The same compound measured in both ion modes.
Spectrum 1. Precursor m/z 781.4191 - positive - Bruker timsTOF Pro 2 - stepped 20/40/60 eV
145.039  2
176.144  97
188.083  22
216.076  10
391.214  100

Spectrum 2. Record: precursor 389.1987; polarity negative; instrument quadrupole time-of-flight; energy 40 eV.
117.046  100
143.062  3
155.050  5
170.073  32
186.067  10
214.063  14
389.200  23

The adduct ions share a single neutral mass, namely 390.2059 from 781.4191 as [2M+H]+; 390.2060 from 389.1987 as [M-H]-.
Composition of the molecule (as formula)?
C23H26N4O2
Identify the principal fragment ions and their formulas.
from the [2M+H]+ precursor, 391.214 C23H27N4O2+; 216.076 C11H10N3O2+; 188.083 C10H10N3O+; 176.144 C12H18N+
Report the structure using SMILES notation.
CC(NC(=O)c1[nH]nc2ccccc12)C(=O)N1CC(c2ccccc2)C(C)(C)C1
Substance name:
N-[1-(3,3-dimethyl-4-phenylpyrrolidin-1-yl)-1-oxopropan-2-yl]-2H-indazole-3-carboxamide
